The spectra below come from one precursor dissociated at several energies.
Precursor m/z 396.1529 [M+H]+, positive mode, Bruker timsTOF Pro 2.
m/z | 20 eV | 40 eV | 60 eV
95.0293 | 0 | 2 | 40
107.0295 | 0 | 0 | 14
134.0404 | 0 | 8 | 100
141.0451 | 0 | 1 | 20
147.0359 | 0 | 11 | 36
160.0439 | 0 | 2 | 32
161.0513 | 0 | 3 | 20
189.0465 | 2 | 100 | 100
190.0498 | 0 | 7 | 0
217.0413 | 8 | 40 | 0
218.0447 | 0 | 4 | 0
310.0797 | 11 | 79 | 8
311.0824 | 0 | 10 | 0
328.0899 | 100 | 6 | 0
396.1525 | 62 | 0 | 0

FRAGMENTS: 328.0899 C17H12F2N3O2+; 310.0797 C17H10F2N3O+; 217.0413 C11H6FN2O2+; 161.0513 C9H6FN2+; 141.0451 C9H5N2+; 134.0404 C8H5FN+; 107.0295 C7H4F+; 95.0293 C6H4F+
FORMULA: C22H19F2N3O2
NAME: N-cyclopentyl-N,1-bis(4-fluorophenyl)-4-oxo-1,4-dihydropyridazine-3-carboxamide
SMILES: O=C(c1nn(-c2ccc(F)cc2)ccc1=O)N(c1ccc(F)cc1)C1CCCC1
